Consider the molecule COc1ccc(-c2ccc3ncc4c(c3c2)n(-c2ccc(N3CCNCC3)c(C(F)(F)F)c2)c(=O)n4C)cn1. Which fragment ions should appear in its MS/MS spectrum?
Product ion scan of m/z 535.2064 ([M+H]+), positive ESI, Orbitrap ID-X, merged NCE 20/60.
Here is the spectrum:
strong (>30%): 169.0763 170.0841 404.1515 475.1892 478.1497 535.2074
medium (5-30%): 143.0731 167.0731 183.0921 264.0772 277.1094 420.1466 433.1547 459.1575 464.1340 495.1945
